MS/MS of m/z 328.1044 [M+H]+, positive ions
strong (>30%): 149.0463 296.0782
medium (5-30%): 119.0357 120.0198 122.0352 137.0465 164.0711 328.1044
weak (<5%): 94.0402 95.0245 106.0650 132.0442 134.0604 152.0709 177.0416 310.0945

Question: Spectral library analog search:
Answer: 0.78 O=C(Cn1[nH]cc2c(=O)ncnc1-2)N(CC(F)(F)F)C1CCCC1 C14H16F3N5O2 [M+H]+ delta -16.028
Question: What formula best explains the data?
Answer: C15H13N5O4
Question: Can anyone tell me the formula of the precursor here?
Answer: C15H14N5O4+
Question: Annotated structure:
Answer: COC(=O)c1cccc(NC(=O)Cn2[nH]cc3c(=O)ncnc2-3)c1
Question: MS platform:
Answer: Bruker timsTOF Pro 2
Question: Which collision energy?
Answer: stepped 20/40/60 eV
Question: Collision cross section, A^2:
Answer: 179.0
